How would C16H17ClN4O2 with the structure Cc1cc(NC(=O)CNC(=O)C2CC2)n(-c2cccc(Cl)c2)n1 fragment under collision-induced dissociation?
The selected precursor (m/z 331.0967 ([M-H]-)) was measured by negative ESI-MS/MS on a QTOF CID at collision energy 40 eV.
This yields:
126.0111 = 14
143.0610 = 21
155.0477 = 17
170.0715 = 26
175.0069 = 9
206.0484 = 100
263.0713 = 13
CCS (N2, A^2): 195.1
